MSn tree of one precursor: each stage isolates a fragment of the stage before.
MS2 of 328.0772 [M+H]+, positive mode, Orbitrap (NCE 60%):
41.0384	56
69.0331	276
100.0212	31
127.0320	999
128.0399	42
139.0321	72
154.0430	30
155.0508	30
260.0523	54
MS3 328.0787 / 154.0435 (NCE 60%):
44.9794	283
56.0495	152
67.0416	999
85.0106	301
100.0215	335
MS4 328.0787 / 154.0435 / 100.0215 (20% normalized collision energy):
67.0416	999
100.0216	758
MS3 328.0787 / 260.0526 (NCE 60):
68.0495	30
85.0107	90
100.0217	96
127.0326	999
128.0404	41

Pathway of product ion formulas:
C13H18N3O3S2+, minus C7H10O3S gives C6H8N3S+, minus C2H2N2 gives C4H6NS+
C13H18N3O3S2+, minus C4H4O gives C9H14N3O2S2+
{"formula": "C13H17N3O3S2", "name": "N-[5-(cyclopropanesulfonyl)-4H,5H,6H,7H-[1,3]thiazolo[5,4-c]pyridin-2-yl]cyclopropanecarboxamide", "smiles": "O=C(Nc1nc2c(s1)CN(S(=O)(=O)C1CC1)CC2)C1CC1"}
